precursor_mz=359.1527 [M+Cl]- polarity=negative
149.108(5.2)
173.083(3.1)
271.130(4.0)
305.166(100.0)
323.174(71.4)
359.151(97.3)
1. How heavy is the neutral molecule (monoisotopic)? 324.1838
2. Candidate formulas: C20H24N2O2 (-1.5 ppm), C14H29ClN2O4 (+5.3 ppm), C10H25FN8OS (-7.1 ppm), C19H29ClO2 (-7.1 ppm), C15H30ClFN2S (+9.5 ppm); 26 CHNOPSFCl formulas within 10 ppm
3. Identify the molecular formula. C20H24N2O2
4. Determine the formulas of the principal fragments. 323.174 C20H23N2O2-, 305.166 C20H21N2O-, 149.108 C9H13N2-
5. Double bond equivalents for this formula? 10
6. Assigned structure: c12ccccc1CCC(O)(C(=O)NC(C)CCc1ccncc1)C2
7. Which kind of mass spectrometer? Bruker timsTOF Pro 2
8. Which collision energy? stepped 20/40/60 eV
9. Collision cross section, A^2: 190.2
